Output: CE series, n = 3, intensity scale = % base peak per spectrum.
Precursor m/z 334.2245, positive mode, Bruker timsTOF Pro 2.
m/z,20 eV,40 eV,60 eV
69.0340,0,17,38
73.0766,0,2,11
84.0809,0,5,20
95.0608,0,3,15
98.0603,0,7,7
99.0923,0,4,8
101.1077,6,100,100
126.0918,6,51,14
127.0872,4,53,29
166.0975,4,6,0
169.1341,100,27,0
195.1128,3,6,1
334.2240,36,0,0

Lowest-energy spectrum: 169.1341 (C9H17N2O+) on top. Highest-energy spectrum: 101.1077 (C5H13N2+) on top.
{"adduct": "[M+H]+", "formula": "C17H27N5O2", "smiles": "C1CN(C(=O)NCCCc2cnn(C)c2)CCCN1C(=O)C1CC1"}
